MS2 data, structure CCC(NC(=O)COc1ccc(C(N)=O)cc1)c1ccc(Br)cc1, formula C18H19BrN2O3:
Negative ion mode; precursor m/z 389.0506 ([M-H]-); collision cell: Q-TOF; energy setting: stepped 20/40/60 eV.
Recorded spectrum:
mz,intensity
93.0347,34
118.0302,12
136.0402,100
331.0463,12
389.0520,14
Collision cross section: 182.9
